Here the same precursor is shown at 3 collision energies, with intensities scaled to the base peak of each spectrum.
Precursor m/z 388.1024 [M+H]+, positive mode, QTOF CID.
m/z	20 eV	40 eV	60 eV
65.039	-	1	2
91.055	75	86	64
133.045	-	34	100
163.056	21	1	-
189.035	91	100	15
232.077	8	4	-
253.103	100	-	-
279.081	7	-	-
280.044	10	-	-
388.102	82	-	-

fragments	189.035 C11H6FO2+, 163.056 C10H8FO+, 133.045 C9H6F+, 91.055 C7H7+
formula	C20H18FNO4S
name	5-(2-fluorophenyl)-N-(2-phenylmethanesulfonylethyl)furan-2-carboxamide
smiles	O=C(NCCS(=O)(=O)Cc1ccccc1)c1ccc(-c2ccccc2F)o1
